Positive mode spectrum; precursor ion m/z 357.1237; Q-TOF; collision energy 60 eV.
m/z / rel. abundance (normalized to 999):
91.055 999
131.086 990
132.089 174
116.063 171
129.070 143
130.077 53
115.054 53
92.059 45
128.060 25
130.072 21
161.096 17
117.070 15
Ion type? [M+Na]+
What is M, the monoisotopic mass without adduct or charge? 334.1351
Give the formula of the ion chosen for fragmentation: C17H22N2NaO3S+
The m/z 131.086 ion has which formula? C10H11+
MolecularFormula: C17H22N2O3S
Ring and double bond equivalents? 8
Give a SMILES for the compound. CC(C)(C)c1nc(CS(=O)(=O)C2CCCc3ccccc32)no1
